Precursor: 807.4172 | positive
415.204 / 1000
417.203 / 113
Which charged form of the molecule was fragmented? [2M+Na]+. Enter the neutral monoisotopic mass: 392.2134. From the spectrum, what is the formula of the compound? C21H32N2O3S. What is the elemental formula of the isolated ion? C42H64N4NaO6S2+. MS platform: Bruker timsTOF Pro 2. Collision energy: 60 eV. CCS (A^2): 294.7.
